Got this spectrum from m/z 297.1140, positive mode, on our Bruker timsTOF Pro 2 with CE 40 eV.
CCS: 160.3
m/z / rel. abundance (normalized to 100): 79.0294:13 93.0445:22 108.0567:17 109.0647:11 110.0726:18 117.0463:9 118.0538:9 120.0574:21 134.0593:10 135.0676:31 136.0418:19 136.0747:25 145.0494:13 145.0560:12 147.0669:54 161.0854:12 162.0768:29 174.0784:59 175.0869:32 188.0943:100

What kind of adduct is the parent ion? [M+H]+
MONOISOTOPIC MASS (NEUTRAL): 296.1055
The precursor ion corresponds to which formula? C11H17N6O2S+
Fragment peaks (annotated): 188.0943 C9H10N5+, 174.0784 C8H8N5+, 162.0768 C7H8N5+, 147.0669 C7H7N4+, 136.0418 C4H10NO2S+, 135.0676 C6H7N4+, 110.0726 C5H8N3+, 93.0445 C5H5N2+
Can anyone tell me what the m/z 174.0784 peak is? C8H8N5+
Neutral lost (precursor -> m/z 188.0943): C2H7NO2S
Empirical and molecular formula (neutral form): C11H16N6O2S
Number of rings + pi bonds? 7
Please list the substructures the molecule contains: aniline nitrogen; sulfonamide; pyrazole
Molecular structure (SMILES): CCS(=O)(=O)NCCNc1cncc(-n2cccn2)n1
Give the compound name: N-(2-{[6-(1H-pyrazol-1-yl)pyrazin-2-yl]amino}ethyl)ethane-1-sulfonamide
